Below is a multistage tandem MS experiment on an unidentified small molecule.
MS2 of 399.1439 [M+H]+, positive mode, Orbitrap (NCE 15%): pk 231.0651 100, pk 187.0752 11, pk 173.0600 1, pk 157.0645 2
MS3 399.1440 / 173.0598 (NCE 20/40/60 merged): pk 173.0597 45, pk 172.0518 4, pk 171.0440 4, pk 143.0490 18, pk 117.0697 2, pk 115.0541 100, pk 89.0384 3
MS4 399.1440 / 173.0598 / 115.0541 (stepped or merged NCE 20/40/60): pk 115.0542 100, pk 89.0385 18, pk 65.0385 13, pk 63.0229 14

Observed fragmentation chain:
C22H23O7+, minus C11H14O5 gives C11H9O2+, minus C2H2O2 gives C9H7+
{"formula": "C22H22O7", "class": "Lignan lactones", "smiles": "COc1cc(C2c3cc4c(cc3CC3COC(=O)C32)OCO4)cc(OC)c1OC", "name": "Deoxypodophyllotoxin", "reported_from": "Anthriscus sylvestris, Podophyllum peltatum, Sinopodophyllum hexandrum, Hernandia ovigera and others"}
